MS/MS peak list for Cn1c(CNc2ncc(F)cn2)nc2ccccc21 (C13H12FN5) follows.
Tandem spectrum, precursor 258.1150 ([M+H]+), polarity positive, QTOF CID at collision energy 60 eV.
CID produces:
77.039 (58, C6H5+), 91.055 (19), 92.050 (34), 102.034 (26, C7H4N+), 103.042 (80), 104.050 (24), 117.058 (25), 128.050 (30, C9H6N+), 129.046 (27, C8H5N2+), 130.051 (16), 145.077 (100, C9H9N2+)
